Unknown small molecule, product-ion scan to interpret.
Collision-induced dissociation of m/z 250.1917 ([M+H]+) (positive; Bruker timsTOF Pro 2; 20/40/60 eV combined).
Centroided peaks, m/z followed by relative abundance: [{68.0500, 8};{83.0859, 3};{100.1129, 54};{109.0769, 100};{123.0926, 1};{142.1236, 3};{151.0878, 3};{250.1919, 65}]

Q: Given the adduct [M+H]+, what is the neutral mass? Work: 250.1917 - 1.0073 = 249.1844 Da.
Searched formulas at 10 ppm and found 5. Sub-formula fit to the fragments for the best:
C14H23N3O +1.2 ppm, 100%
C11H24FN3O2 -3.3 ppm, 34%
C12H28NO2P -5.4 ppm, 34%
C13H28ClNO -6.1 ppm, 31%
C7H20FN9 +7.4 ppm, 37%
m/z 151.0878 unexplained by C7H20FN9; explained by C14H23N3O as C8H11N2O+.
Most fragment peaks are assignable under C14H23N3O, so it is kept (+1.2 ppm, RDBE 5).
Reading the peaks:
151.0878 C8H11N2O+, loss of C6H13N
109.0769 C6H9N2+, loss of C8H15NO
100.1129 C6H14N+, loss of C8H10N2O
68.0500 C4H6N+, loss of C10H18N2O
Candidate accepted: Cc1n[nH]c(C)c1CCC(=O)N1CC(C)CC1C, C14H23N3O.
